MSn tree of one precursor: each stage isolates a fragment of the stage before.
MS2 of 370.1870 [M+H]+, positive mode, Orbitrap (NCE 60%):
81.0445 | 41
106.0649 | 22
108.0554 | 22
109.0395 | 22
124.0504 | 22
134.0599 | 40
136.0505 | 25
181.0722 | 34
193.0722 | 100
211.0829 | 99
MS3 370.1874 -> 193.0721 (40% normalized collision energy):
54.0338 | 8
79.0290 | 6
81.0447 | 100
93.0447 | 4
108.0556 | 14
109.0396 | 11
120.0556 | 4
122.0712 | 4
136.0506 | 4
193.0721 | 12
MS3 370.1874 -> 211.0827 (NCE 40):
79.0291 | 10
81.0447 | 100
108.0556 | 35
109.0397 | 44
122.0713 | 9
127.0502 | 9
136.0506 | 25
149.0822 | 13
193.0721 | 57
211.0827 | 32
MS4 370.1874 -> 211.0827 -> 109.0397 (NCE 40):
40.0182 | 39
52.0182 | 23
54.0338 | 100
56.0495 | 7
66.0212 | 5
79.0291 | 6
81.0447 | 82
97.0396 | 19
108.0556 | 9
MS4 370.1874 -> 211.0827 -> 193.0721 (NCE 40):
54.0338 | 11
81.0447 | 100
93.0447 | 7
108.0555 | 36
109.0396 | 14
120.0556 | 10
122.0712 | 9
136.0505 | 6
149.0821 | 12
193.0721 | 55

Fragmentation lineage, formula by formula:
C19H24N5O3+ -(C11H15NO)-> C8H9N4O2+
FORMULA	C19H23N5O3
CLASS	Purines and purine derivatives
SMILES	CCC(C)c1ccc(NC(=O)Cn2cnc3c2c(=O)n(C)c(=O)n3C)cc1
